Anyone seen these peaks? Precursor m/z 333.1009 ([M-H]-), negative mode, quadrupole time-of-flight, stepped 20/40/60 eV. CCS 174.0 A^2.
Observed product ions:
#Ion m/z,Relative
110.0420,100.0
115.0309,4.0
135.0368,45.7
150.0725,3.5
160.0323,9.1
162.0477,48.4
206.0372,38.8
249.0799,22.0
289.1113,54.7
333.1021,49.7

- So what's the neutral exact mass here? 334.1077
- What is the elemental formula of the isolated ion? C15H14FN4O4-
- Peak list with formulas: 289.1113 C14H14FN4O2-; 249.0799 C11H10FN4O2-; 162.0477 C8H5FN3-
- Assignment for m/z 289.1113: C14H14FN4O2-
- What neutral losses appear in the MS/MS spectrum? CO2 (carbon dioxide) to 289.1113
- Neutral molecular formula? C15H15FN4O4
- Rings/DBs: 10
- What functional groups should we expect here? carboxylic acid, amide, benzene ring, morpholine, aryl fluoride
- Translate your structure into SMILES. O=C(O)CC1CN(C(=O)c2cnn(-c3ccc(F)cc3)n2)CCO1
